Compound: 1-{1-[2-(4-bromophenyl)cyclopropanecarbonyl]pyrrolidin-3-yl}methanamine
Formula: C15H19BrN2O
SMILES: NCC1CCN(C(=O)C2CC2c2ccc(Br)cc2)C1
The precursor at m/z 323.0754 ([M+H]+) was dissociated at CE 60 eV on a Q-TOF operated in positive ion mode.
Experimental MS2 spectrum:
strong (>30%): 115.055 [C9H7+] 116.062 [C9H8+] 144.057 [C10H8O+]
medium (5-30%): 84.081 [C5H10N+]
weak (<5%): 101.109 [C5H13N2+] 168.965 [C7H6Br+]
CCS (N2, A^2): 176.8
